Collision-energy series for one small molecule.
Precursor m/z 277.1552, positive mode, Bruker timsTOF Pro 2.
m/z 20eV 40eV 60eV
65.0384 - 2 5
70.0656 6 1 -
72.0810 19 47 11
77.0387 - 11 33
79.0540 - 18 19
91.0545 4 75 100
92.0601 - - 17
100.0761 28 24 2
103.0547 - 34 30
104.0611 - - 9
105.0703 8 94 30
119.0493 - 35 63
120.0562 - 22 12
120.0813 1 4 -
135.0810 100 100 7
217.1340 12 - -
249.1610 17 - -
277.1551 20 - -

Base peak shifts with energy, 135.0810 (C9H11O+) first, then 91.0545 (C7H7+) at the top of the ramp.
{"adduct": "[M+H-NH3]+", "formula": "C15H23N3O3", "name": "3-[({[4-(methoxymethyl)phenyl]methyl}carbamoyl)amino]-2,2-dimethylpropanamide", "smiles": "COCc1ccc(CNC(=O)NCC(C)(C)C(N)=O)cc1"}
